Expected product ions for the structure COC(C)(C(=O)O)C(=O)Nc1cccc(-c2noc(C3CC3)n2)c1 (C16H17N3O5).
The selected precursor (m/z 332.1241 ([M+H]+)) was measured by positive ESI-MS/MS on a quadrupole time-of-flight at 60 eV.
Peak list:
+++ (above 30% of base peak)	69.034, 116.050, 117.058, 135.080, 145.041, 153.046, 168.055, 169.040, 187.051
++ (5-30%)	143.062, 162.068, 186.069
Collision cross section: 184.8
